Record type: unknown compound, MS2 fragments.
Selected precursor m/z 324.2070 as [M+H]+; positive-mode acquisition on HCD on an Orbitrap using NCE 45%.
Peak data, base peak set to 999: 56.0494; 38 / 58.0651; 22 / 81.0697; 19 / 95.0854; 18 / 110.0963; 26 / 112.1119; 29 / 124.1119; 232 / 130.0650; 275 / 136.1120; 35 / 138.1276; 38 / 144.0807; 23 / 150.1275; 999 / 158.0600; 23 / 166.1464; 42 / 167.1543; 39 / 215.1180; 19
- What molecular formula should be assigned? C20H25N3O
- Structure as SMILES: O=C(Cc1c[nH]c2ccccc12)N1CC(N2CC3CCCC3C2)C1
